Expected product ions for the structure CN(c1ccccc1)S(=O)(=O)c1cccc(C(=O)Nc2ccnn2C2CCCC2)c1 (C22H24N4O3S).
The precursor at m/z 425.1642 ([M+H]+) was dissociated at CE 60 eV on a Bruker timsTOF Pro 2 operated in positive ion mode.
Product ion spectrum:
Mass               RelativeIntensity  Ion
104.026            7                  C5H2N3+
106.065            78                 C7H8N+
107.073            100                C7H9N+
167.074            7
169.064            26
182.097            8
187.074            17
CCS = 198.0
